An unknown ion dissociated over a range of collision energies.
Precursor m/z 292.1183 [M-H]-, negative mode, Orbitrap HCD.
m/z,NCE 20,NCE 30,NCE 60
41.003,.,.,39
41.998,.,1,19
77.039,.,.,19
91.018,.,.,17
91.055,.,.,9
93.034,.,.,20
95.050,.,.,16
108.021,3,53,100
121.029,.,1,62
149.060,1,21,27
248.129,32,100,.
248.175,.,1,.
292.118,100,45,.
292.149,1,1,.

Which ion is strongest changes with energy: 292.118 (C15H18NO5-) at the low end, 108.021 (C6H4O2-) at the high end.
FORMULA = C15H19NO5
SMILES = O=C(O)C(NC(=O)c1ccc2c(c1)OCCCO2)C(C)C
